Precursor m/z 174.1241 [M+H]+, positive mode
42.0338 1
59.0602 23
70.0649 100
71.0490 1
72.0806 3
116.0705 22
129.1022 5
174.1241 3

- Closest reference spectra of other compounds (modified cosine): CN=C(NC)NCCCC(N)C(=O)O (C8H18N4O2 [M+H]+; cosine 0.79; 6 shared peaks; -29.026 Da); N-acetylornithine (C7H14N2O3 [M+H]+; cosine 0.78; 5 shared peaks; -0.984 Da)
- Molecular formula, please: C7H15N3O2
- Which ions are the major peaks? 116.0705 C5H10NO2+; 70.0649 C4H8N+; 59.0602 C2H7N2+
- Class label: Amino acids, peptides, and analogues
- Present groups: carboxylic acid; primary amine
- Structure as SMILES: N(CCCC(N)C(=O)O)=C(C)N
- Name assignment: N5-(1-Iminoethyl)ornithine
- Which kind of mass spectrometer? Orbitrap ID-X
- Energy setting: NCE 30%
